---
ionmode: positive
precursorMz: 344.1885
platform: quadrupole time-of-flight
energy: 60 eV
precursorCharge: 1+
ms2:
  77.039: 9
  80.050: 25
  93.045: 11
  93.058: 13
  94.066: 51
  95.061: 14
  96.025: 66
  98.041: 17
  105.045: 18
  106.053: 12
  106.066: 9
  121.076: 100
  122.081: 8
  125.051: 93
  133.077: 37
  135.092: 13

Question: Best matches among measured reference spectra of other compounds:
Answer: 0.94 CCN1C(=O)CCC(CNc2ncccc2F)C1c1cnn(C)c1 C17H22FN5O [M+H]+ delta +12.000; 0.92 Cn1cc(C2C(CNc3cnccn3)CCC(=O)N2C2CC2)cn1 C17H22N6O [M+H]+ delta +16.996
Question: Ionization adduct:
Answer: [M+H]+
Question: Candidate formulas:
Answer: C18H22FN5O (+1.1 ppm), C19H31Cl2N (-6.2 ppm), C11H27FN5O4P (+8.0 ppm); 36 CHNOPSFCl formulas within 10 ppm
Question: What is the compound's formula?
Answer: C18H22FN5O
Question: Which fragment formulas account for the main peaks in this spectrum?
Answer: 135.092 C8H11N2+; 125.051 C6H6FN2+; 121.076 C7H9N2+; 98.041 C5H5FN+; 96.025 C5H3FN+; 94.066 C6H8N+; 93.045 C5H5N2+
Question: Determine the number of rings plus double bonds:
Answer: 10
Question: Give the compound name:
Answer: (5R,6S)-1-cyclopropyl-5-{[(5-fluoropyridin-2-yl)amino]methyl}-6-(1-methyl-1H-pyrazol-4-yl)piperidin-2-one
Question: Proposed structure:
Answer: Cn1cc(C2C(CNc3ccc(F)cn3)CCC(=O)N2C2CC2)cn1
